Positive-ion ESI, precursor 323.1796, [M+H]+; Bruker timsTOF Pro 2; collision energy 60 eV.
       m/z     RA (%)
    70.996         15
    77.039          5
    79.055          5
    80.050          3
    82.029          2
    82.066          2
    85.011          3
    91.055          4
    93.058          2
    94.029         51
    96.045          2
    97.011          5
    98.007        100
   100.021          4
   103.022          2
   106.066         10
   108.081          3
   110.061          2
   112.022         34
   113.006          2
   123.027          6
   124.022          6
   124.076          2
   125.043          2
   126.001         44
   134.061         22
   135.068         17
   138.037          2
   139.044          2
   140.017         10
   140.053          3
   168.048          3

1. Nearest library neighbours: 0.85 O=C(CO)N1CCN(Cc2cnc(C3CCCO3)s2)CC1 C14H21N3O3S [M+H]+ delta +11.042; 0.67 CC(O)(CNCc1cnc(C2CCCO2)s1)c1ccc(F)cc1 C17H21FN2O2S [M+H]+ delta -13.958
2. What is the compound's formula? C17H26N2O2S
3. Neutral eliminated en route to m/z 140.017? C11H21NO
4. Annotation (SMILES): CCOC1CC2(CCN(Cc3cnc(C4CCCO4)s3)C2)C1
